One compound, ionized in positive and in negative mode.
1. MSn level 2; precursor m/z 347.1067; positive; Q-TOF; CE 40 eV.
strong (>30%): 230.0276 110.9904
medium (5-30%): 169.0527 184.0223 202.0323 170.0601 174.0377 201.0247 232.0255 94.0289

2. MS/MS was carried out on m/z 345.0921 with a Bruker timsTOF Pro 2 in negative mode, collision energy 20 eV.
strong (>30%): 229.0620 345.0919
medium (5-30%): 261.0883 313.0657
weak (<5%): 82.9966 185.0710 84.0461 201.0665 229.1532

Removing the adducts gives 346.0994 from 347.1067 as [M+H]+; 346.0994 from 345.0921 as [M-H]-.
- Give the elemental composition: C17H18N2O4S
- Major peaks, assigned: from the [M+H]+ precursor, 230.0276 C12H8NO2S+, 202.0323 C11H8NOS+, 184.0223 C11H6NS+, 170.0601 C11H8NO+, 110.9904 C5H3OS+
- Molecular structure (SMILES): COC(=O)CCCNC(=O)c1cccc(NC(=O)c2cccs2)c1
